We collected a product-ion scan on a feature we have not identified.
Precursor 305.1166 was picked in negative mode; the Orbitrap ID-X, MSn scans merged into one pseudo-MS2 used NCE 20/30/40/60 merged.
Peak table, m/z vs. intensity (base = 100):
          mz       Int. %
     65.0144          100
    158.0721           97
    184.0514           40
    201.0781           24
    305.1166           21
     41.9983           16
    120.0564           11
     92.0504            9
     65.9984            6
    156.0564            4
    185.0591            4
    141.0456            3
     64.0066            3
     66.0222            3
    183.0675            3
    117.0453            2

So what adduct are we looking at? [M-H]-. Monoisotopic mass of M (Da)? 306.1229. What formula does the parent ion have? C16H13N6O-. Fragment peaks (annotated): 184.0514 C10H6N3O-, 158.0721 C9H8N3-, 65.0144 C3HN2-. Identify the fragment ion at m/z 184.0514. C10H6N3O-. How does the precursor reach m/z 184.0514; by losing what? C6H7N3. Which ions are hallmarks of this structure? 41.9983 = cyanate. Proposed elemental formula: C16H14N6O. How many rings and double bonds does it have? 13. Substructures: amide, benzene ring, pyridine, pyrazole. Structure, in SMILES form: Nc1c(C(=O)NN=Cc2cccnc2)cnn1-c1ccccc1.
